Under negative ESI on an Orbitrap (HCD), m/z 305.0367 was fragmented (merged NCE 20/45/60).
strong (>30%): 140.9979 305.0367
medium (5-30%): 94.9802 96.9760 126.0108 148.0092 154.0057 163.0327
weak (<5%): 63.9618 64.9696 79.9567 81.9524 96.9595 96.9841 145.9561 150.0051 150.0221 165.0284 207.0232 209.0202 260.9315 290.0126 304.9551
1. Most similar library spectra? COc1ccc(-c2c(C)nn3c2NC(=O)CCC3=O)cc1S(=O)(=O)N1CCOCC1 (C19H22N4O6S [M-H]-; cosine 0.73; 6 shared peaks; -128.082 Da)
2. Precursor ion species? [M-H]-
3. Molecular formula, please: C11H15ClN2O4S
4. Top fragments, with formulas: 290.0126 C10H11ClN2O4S-, 63.9618 O2S-
5. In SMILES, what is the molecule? COc1ccc(Cl)cc1NS(=O)(=O)N1CCOCC1
